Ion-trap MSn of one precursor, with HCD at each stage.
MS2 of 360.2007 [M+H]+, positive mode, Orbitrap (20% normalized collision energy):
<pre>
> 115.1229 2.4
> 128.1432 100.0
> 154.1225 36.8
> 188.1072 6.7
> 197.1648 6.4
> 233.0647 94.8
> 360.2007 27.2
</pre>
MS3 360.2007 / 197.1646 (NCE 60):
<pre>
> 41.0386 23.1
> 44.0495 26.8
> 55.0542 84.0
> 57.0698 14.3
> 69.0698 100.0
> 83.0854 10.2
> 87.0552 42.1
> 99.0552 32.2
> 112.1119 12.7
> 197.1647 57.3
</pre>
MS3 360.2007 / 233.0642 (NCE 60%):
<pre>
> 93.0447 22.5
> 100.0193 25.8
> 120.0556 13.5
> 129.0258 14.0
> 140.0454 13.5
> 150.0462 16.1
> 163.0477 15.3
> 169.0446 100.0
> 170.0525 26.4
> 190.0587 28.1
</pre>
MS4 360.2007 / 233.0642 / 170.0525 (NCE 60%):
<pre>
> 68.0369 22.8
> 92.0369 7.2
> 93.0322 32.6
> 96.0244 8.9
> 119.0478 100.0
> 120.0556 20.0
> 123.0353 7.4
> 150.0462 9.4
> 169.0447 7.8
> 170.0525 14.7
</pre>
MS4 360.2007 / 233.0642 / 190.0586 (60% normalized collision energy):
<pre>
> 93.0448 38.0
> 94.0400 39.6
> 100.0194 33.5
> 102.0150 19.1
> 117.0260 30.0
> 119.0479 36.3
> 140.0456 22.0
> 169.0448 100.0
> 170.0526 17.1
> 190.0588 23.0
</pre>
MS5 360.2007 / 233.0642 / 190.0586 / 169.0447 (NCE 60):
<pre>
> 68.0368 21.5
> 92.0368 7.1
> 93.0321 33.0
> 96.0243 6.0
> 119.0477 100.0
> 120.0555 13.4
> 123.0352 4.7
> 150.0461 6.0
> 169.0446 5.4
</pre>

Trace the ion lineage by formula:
C16H25F3N5O+, minus C5H4F3N3 gives C11H21N2O+
C16H25F3N5O+, minus C8H17N gives C8H8F3N4O+, minus CH2FNO gives C7H6F2N3+
C16H25F3N5O+, minus C8H17N gives C8H8F3N4O+, minus CHNO gives C7H7F3N3+, minus FH2 gives C7H5F2N3+
Formula: C16H24F3N5O
Smiles: c1(C(F)(F)F)ccnc(NCCNC(=O)N2CCCC(C)(C)CC2)n1
